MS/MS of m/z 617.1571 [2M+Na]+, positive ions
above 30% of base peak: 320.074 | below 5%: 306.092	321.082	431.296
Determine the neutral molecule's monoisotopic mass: 297.0846. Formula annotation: C11H17F2NO4S. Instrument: Bruker timsTOF Pro 2. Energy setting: 40 eV. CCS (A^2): 230.6.
